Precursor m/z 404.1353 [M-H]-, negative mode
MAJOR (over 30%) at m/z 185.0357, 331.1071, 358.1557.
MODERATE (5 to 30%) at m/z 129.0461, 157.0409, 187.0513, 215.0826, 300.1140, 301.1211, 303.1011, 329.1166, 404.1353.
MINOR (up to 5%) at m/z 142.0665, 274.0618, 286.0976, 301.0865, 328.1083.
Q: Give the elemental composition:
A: C21H19N5O4
Q: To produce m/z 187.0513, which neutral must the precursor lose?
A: C11H11N3O2
Q: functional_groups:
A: ester; amide; methoxy; benzene ring; pyridine
Q: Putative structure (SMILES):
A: CCn1nnc2cc(C(=O)Nc3ccc(OCC(=O)OC)c4ncccc34)ccc21
Q: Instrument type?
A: Bruker timsTOF Pro 2
Q: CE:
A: 20/40/60 eV combined
Q: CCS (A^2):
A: 208.8
